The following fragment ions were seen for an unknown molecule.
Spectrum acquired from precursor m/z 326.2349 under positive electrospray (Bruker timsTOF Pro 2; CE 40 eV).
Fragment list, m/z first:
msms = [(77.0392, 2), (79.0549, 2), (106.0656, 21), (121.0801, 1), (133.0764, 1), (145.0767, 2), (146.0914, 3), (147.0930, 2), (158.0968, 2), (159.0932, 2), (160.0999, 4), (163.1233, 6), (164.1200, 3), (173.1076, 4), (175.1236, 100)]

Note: [M+H]+ assumed; M = 326.2349 - 1.0073 = 325.2276 Da.
The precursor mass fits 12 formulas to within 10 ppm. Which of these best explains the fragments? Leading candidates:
C16H28FN5O -0.5 ppm, 92%
C19H27N5 +3.0 ppm, 97%
C16H31N5S -7.4 ppm, 92%
Taking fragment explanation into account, C19H27N5 ranks highest (+3.0 ppm; RDBE 9).
Explaining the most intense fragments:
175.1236 C11H15N2+, loss of C8H13N3
173.1076 C11H13N2+, loss of C8H15N3
163.1233 C10H15N2+, loss of C9H13N3
160.0999 C10H12N2+, loss of C9H16N3
106.0656 C7H8N+, loss of C12H20N4
Output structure Cc1ccc(CNc2nccc(C(C)(C)C)n2)c(N2CCCC2)n1, formula C19H27N5.
Other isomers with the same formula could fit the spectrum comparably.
